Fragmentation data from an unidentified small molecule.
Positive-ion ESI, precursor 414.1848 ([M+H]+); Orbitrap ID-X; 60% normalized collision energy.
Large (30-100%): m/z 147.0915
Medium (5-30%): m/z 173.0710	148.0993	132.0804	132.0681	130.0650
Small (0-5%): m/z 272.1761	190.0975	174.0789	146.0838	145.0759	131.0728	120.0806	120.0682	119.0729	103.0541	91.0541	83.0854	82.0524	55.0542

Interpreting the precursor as [M+H]+ gives M = 414.1848 - 1.0073, i.e. 413.1775 Da.
Accurate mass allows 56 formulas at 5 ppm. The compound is C22H27N3O3S (+0.5 ppm, 11 rings plus double bonds).
Going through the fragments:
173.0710 C10H9N2O+, loss of C12H19NO2S
148.0993 C9H12N2+, loss of C13H16NO3S
147.0915 C9H11N2+, loss of C13H17NO3S
132.0681 C8H8N2+, loss of C14H20NO3S
130.0650 C9H8N+, loss of C13H20N2O3S
Which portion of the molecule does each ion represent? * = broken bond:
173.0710 *C(=O)Nc1ccc2c(c1)CCCN2*
148.0993 *Nc1ccc2c(c1)CCCN2*
147.0915 *Nc1ccc2c(c1)CCCN2*
130.0650 *c1ccc2c(c1)CCCN2*
ID: O=C(Nc1ccc2c(c1)CCCN2S(=O)(=O)c1ccccc1)NC1CCCCC1  FORMULA: C22H27N3O3S
